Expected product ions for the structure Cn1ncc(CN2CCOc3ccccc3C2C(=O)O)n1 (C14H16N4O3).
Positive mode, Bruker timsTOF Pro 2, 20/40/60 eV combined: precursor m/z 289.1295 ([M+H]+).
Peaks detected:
strong (>30%): 96.056 243.125
medium (5-30%): 69.045 139.098 148.076 289.130
weak (<5%): 110.072 137.083
CCS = 163.0
